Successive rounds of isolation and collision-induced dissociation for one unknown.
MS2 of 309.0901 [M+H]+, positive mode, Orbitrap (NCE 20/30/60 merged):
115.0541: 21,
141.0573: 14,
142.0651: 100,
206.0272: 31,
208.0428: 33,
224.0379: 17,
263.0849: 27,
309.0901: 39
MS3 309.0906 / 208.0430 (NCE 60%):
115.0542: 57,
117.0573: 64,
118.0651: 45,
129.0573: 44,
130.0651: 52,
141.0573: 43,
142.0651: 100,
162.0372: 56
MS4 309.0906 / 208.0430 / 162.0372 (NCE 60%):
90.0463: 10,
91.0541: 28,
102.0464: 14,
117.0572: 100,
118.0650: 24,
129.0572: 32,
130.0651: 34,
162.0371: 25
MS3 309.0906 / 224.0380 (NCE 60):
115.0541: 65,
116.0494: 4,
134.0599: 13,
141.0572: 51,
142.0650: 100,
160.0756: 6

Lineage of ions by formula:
C14H17N2O4S+, minus C4H7NO2 gives C10H10NO2S+, minus CH2O2 gives C9H8NS+
formula: C14H16N2O4S
smiles: Cc1cc(S(=O)(=O)N(C)C(C)C(=O)O)c2ncccc2c1
